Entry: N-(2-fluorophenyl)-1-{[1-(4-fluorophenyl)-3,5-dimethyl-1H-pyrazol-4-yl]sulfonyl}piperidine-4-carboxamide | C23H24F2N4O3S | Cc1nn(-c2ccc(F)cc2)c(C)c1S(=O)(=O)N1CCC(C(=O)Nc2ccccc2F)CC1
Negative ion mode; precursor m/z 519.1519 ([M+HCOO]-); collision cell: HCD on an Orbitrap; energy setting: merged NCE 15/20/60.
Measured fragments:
Big peaks (>30%): 268.0550 / 189.0824 / 473.1466
Mid-size peaks (5-30%): 253.0442 / 110.0405 / 78.9727
Small peaks (<5%): 188.0744 / 294.0710 / 77.9649 / 187.0666
